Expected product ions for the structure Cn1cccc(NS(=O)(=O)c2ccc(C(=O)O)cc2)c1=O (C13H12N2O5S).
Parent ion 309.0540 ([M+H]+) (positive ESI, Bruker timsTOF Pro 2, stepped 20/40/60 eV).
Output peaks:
68.0500 2 C4H6N+
81.0451 9 C4H5N2+
95.0606 9 C5H7N2+
96.0685 13 C5H8N2+
124.0635 100 C6H8N2O+
CCS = 166.1
